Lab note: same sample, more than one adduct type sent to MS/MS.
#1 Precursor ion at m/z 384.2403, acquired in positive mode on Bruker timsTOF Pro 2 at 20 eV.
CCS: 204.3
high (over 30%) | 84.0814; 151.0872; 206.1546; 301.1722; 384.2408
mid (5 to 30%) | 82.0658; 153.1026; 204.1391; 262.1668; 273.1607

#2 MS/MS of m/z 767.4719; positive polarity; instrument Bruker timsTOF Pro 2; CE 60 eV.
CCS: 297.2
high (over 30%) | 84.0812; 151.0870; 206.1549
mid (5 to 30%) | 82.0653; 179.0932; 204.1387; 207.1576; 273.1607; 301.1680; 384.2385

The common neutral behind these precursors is 383.2330 from 384.2403 as [M+H]+; 383.2323 from 767.4719 as [2M+H]+.
formula	C21H29N5O2
fragments	from the [M+H]+ precursor, 262.1668 C13H20N5O+; 206.1546 C13H20NO+; 204.1391 C13H18NO+; 84.0814 C5H10N+; 82.0658 C5H8N+
name	4-(3,4-dimethylphenoxy)-1-[1-(piperidin-4-yl)-1H-1,2,3-triazole-4-carbonyl]piperidine
smiles	Cc1ccc(OC2CCN(C(=O)c3cn(C4CCNCC4)nn3)CC2)cc1C
